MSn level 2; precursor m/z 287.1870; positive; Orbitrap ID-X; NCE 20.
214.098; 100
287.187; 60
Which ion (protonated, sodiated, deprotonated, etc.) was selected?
[M+H]+
Which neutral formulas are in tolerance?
C16H22N4O (+1.3 ppm), C13H23FN4O2 (-2.7 ppm), C14H27N2O2P (-4.5 ppm); 5 CHNOPSFCl formulas within 5 ppm
Formula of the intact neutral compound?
C16H22N4O
Calculated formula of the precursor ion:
C16H23N4O+
Top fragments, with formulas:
214.098 C12H12N3O+
Structure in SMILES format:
CCN(CC)CCNC(=O)c1ccc2cc(N)ccc2n1
